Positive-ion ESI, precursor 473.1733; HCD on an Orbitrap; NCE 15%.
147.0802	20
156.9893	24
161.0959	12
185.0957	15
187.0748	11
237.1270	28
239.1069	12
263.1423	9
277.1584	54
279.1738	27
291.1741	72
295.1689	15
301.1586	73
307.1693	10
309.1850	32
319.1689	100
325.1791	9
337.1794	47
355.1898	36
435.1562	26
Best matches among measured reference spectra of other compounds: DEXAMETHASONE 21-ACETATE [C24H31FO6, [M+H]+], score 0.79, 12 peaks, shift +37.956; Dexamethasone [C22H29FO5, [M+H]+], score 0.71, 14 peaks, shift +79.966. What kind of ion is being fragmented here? [M+H]+. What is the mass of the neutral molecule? 472.1662. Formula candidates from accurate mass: C22H30FO8P (-0.4 ppm), C18H27F3N2O9 (-1.8 ppm), C15H30FN6O6PS (-1.9 ppm); 155 CHNOPSFCl formulas within 5 ppm. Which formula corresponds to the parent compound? C22H30FO8P. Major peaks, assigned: 337.1794 C22H25O3+, 319.1689 C22H23O2+, 277.1584 C20H21O+. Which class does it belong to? Lipids and lipid-like molecules > Steroids and steroid derivatives > Pregnane steroids. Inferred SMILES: CC1CC2C3CCC4=CC(=O)C=CC4(C)C3(F)C(O)CC2(C)C1(O)C(=O)COP(=O)(O)O.
